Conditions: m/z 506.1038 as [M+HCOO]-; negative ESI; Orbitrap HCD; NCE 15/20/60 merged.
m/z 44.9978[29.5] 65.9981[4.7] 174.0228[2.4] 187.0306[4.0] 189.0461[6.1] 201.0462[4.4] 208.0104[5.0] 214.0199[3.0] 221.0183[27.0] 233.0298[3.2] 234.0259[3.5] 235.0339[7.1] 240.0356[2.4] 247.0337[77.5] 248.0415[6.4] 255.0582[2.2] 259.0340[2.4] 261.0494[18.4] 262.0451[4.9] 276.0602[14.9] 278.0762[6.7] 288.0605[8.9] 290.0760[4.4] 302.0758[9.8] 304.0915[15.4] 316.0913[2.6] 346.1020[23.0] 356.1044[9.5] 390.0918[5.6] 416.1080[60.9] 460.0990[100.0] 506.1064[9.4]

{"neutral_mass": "461.1057", "formula": "C21H20FN3O6S", "fragments": "460.0990 C21H19FN3O6S-; 416.1080 C20H19FN3O4S-; 44.9978 CHO2-", "class": "Quinoline carboxylic acids", "smiles": "Cc1oc(=O)oc1CN1CCN(c2cc3c(cc2F)c(=O)c(C(=O)O)c2n3C(C)S2)CC1", "name": "Prulifloxacin"}
